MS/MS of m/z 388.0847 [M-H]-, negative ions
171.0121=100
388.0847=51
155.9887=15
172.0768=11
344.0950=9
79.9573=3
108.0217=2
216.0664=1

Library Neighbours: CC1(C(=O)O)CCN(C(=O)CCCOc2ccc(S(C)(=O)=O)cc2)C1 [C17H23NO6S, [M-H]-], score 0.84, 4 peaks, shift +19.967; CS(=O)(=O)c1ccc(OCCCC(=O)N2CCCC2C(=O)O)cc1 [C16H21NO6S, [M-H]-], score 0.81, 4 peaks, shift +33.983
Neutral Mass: 389.0933
Formula: C19H19NO6S
Class: Indolyl carboxylic acids and derivatives
Smiles: COc1ccc(S(=O)(=O)n2cc(CCC(=O)O)c3cc(OC)ccc32)cc1
Name: Indeglitazar
Instrument: Orbitrap ID-X
Collision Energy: NCE 20
